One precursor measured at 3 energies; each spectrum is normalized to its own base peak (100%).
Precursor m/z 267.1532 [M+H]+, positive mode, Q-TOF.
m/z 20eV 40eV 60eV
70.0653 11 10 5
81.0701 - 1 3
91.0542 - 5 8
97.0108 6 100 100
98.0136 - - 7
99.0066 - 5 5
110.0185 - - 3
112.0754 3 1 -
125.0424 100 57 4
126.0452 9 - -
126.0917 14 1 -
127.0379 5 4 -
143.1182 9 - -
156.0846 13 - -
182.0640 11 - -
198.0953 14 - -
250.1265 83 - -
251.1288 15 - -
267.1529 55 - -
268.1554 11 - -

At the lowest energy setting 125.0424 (C7H9S+) is the base peak; at the highest, 97.0108 (C5H5S+) is.
fragments	250.1265 C14H20NOS+, 198.0953 C10H16NOS+, 182.0640 C9H12NOS+, 156.0846 C8H14NS+, 126.0917 C7H12NO+, 125.0424 C7H9S+, 97.0108 C5H5S+, 70.0653 C4H8N+
formula	C14H22N2OS
smiles	C1(N)(CC(=O)N(C)C(C)Cc2cccs2)CCC1
